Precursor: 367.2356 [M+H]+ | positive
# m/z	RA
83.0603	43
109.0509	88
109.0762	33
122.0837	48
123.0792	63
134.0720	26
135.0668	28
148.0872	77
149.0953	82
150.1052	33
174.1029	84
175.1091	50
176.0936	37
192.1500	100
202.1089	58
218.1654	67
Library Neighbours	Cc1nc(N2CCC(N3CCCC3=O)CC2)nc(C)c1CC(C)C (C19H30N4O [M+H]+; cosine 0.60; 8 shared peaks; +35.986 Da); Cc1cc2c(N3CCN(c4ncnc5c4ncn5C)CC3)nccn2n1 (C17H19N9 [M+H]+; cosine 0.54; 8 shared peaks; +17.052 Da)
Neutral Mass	366.2280
Formula	C19H26N8
Smiles	CCCCc1nc(C)cc(N2CCN(c3cc(C)nc4ncnn34)CC2)n1
Instrument	Bruker timsTOF Pro 2
Collision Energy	60 eV
Ccs	198.1
